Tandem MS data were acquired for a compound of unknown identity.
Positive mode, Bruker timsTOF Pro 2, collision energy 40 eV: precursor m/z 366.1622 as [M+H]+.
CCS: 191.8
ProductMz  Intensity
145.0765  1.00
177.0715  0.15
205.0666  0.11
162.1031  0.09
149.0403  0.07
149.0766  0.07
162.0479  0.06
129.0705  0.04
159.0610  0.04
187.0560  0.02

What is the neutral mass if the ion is [M+H]+? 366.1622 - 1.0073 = 365.1549 Da.
70 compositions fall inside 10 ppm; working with C21H20FN3O2 (+2.7 ppm; RDBE 13).
How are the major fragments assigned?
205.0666 C12H10FO2+, loss of C9H11N3
177.0715 C11H10FO+, loss of C10H11N3O
162.1031 C9H12N3+, loss of C12H9FO2
159.0610 C11H8F+, loss of C10H13N3O2
149.0766 C10H10F+, loss of C11H11N3O2
149.0403 C9H6FO+, loss of C12H15N3O
145.0765 C9H9N2+, loss of C12H12FNO2
Matched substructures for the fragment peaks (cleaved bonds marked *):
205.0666 *C(=O)C1CC12CCOc1ccc(F)cc12
177.0715 *C1CC12CCOc1ccc(F)cc12
162.1031 *NCc1nc2ccccc2n1C
149.0403 *C1(*)CCOc2ccc(F)cc21
Pretty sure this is Cn1c(CNC(=O)C2CC23CCOc2ccc(F)cc23)nc2ccccc21 - formula checks out as C21H20FN3O2.
